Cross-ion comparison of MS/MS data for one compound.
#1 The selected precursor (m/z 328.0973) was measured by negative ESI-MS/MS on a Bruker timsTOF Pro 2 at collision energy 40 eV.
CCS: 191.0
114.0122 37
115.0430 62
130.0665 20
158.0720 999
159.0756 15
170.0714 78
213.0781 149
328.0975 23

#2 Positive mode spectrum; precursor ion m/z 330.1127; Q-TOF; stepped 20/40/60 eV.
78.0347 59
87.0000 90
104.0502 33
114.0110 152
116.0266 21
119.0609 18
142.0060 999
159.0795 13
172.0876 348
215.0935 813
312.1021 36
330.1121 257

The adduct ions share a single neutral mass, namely 329.1046 from 328.0973 as [M-H]-; 329.1054 from 330.1127 as [M+H]+.
What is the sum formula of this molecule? C16H16ClN5O. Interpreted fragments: from the [M-H]- precursor, 213.0781 C11H9N4O-; 170.0714 C10H8N3-; 158.0720 C9H8N3-; 114.0122 C5H5ClN-. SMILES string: Cn1cc(Cl)cc1C(=O)NCCc1nc(-c2ccccc2)n[nH]1. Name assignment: 4-chloro-1-methyl-N-[2-(3-phenyl-1H-1,2,4-triazol-5-yl)ethyl]-1H-pyrrole-2-carboxamide.
